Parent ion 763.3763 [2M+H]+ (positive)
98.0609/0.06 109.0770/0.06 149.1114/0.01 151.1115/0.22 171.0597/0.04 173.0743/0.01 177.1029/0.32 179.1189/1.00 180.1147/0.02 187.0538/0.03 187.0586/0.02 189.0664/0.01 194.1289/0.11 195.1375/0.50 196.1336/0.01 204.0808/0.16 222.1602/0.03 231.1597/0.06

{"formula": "C17H27N5O3S", "precursor_ion": "C34H55N10O6S2+", "fragments": "194.1289 C10H16N3O+, 179.1189 C10H15N2O+, 177.1029 C10H13N2O+", "groups": "sulfonamide; imidazole; pyrazole", "smiles": "CCn1cc(C2OCCCC2NS(=O)(=O)c2cn(CC(C)C)cn2)cn1", "instrument": "Bruker timsTOF Pro 2", "collision_energy": "60 eV", "ccs": "273.7"}
